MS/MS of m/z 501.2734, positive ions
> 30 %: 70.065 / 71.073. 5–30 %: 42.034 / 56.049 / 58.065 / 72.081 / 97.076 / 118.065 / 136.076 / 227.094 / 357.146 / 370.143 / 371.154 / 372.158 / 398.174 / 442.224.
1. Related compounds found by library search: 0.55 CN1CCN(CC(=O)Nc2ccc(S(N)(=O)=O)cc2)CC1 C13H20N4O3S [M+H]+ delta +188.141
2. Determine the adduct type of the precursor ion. [M+H]+
3. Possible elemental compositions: C23H41Cl2F3N4 (+0.2 ppm), C24H38F6N2S (+0.3 ppm), C27H32N8O2 (+2.6 ppm), C16H37F5N8O2S (-3.8 ppm); 88 CHNOPSFCl formulas within 5 ppm
4. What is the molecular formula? C27H32N8O2
5. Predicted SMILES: c1cc(-n2c3nc(Nc4ccc(N5CCN(C)CC5)cc4)ncc3c(=O)n2CC=C)nc(C(C)(C)O)c1
6. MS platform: Orbitrap ID-X
7. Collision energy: 60% (normalized)
